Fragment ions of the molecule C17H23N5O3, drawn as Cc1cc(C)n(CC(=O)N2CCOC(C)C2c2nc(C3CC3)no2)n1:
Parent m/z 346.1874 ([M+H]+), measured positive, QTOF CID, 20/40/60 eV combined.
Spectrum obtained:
strong (>30%): 109.077 [C6H9N2+] 346.188
medium (5-30%): 112.076 [C6H10NO+] 125.016 137.072 [C7H9N2O+] 155.026 236.140
weak (<5%): 68.050 [C4H6N+] 79.055 82.066 [C5H8N+] 98.061 [C5H8NO+] 100.077 [C5H10NO+] 155.082 [C7H11N2O2+] 238.100
